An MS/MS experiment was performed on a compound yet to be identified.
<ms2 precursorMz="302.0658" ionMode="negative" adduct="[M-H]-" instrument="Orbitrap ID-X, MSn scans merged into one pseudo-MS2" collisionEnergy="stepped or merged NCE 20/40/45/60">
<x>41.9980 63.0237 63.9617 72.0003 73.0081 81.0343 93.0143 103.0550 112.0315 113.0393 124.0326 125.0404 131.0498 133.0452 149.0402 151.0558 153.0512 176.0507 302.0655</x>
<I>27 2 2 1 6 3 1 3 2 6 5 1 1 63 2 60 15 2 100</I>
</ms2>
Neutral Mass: 303.0741
Precursor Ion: C13H14F2NO3S-
Fragments: 153.0512 C9H7F2-, 133.0452 C9H6F-, 113.0393 C9H5-, 41.9980 CNO-
Diagnostic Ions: 41.9980 = cyanate
Formula: C13H15F2NO3S
Rdbe: 6
Groups: amide, sulfonamide, benzene ring, aryl fluoride
Smiles: CCCS(=O)(=O)NC(=O)c1cc(C2CC2)c(F)cc1F
